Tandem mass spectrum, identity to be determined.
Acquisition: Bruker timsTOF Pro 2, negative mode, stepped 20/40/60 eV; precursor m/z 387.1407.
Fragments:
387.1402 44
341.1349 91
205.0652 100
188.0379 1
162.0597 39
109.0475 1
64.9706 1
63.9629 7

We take [M+HCOO]-, so the intact neutral weighs 387.1407 - 44.9982 = 342.1425 Da.
Exam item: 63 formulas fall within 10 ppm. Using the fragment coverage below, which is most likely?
C11H27ClN6S2 -0.6 ppm, 100%
C16H26N2O2S2 -3.1 ppm, 100%
C16H23FN2O3S +3.4 ppm, 100%
Fragment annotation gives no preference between C16H23FN2O3S and C11H27ClN6S2; C16H23FN2O3S is the formula (+3.4 ppm, RDBE 6).
Sub-formulas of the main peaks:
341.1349 C16H22FN2O3S-, loss of formic acid from the adduct (CH2O2)
205.0652 C7H13N2O3S-, loss of C10H11FO2
162.0597 C6H12NO2S-, loss of C11H12FNO3
63.9629 O2S-, loss of C17H24FN2O3
Answer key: 1-[(1,1-dioxo-1lambda6-thian-4-yl)methyl]-3-[1-(4-fluorophenyl)propan-2-yl]urea (C16H23FN2O3S); SMILES CC(Cc1ccc(F)cc1)NC(=O)NCC1CCS(=O)(=O)CC1
